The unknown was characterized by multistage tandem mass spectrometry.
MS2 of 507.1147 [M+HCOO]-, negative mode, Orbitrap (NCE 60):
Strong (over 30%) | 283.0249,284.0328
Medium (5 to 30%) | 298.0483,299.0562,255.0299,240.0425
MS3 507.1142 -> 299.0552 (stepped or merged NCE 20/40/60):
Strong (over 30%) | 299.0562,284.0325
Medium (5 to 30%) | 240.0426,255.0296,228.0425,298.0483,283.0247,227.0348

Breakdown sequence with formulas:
C23H23O13- -(C7H12O7)-> C16H11O6-
1. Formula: C22H22O11
2. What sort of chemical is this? Phenylpropanoids and polyketides / Isoflavonoids
3. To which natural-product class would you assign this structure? Shikimates and Phenylpropanoids > Isoflavonoids > Isoflavones
4. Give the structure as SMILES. COc1c(OC2OC(CO)C(O)C(O)C2O)cc2occ(-c3ccc(O)cc3)c(=O)c2c1O
5. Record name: Tectoridin
6. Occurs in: Iris domestica, Iris tectorum, Pueraria montana and 9 more
